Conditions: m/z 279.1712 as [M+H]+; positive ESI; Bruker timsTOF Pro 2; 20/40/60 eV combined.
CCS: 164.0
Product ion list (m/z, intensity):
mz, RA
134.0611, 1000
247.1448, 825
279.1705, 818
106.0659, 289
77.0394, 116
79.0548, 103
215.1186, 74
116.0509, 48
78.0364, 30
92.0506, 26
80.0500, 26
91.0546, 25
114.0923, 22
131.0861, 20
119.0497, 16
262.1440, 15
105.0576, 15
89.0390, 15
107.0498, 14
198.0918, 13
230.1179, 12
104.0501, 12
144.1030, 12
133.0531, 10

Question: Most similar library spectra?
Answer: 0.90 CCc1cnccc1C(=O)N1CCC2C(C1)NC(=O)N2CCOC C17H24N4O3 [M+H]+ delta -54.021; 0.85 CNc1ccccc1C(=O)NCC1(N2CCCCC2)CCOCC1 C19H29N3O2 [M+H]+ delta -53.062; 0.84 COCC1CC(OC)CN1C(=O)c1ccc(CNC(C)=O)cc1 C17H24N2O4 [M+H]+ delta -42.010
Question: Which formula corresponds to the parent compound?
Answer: C15H22N2O3
Question: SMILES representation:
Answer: COC1CC(COC)N(Cc2cccc(C(N)=O)c2)C1
Question: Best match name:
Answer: 3-{[(2S,4S)-4-methoxy-2-(methoxymethyl)pyrrolidin-1-yl]methyl}benzamide
